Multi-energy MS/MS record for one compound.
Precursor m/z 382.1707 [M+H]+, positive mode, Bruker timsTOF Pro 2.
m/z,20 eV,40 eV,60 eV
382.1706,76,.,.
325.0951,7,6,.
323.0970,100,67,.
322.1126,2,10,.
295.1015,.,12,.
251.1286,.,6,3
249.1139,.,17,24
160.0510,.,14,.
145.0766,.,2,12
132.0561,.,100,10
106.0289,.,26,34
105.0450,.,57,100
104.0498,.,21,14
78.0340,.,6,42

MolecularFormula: C20H23N5OS. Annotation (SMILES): Cc1ccc(-n2c(SCC(=O)NC(C)C)nnc2-c2cccnc2)c(C)c1.
